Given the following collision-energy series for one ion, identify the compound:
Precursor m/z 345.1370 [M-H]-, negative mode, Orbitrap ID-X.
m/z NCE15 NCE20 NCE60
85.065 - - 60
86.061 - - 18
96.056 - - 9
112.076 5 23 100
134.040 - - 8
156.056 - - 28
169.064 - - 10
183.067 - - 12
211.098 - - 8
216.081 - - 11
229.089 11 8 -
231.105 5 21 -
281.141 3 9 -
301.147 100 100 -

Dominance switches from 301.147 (C16H18FN4O-) to 112.076 (C6H10NO-) across the collision energy range.
Fragments: 301.147 C16H18FN4O-, 231.105 C12H12FN4-, 229.089 C12H10FN4-, 183.067 C10H7N4-, 156.056 C9H6N3-, 112.076 C6H10NO-, 86.061 C4H8NO-
Formula: C17H19FN4O3
Smiles: CC(C)(C(=O)O)C(=O)N1CCn2c(Cc3ccccc3F)nnc2C1
